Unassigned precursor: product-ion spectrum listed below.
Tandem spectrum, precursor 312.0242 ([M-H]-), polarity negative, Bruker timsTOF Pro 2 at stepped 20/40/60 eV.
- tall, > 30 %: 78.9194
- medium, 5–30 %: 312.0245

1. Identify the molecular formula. C13H16BrNO3
2. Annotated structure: CCCN(CC(=O)O)C(=O)c1cc(C)cc(Br)c1
